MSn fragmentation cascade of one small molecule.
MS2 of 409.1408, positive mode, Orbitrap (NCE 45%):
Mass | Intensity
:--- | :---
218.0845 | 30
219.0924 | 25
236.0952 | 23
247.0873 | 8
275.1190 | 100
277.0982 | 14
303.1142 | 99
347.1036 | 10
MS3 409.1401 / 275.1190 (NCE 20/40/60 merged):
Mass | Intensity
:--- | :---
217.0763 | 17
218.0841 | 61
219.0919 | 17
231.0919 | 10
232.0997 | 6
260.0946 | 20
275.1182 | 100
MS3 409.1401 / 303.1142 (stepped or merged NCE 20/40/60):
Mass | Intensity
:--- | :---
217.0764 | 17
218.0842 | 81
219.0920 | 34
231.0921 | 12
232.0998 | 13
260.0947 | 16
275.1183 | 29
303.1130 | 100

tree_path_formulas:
C22H21N2O6+, minus C4H6O5 gives C18H15N2O+
C22H21N2O6+, minus C3H6O4 gives C19H15N2O2+
{"adduct": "[M+H]+", "formula": "C22H20N2O6", "smiles": "C1(=O)OCc2c(cc3n(c2=O)C(OCCO)c2cc4ccccc4nc2-3)C1(O)CC"}
